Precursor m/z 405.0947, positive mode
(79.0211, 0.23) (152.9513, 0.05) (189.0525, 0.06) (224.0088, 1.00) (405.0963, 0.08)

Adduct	[M+Na]+
Candidate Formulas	C17H14F4N4O2 (+0.5 ppm), C21H18O7 (+0.6 ppm), C12H24ClFO10 (+3.3 ppm); 82 CHNOPSFCl formulas within 5 ppm
Formula	C21H18O7
Class	Coumarins and derivatives / Furanocoumarins
Smiles	CC1=CC(CC2(C)OC2COc2c3occc3cc3ccc(=O)oc23)OC1=O
Name	2',3'-Epoxyindicolactone
Instrument	Orbitrap ID-X
Collision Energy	NCE 45%
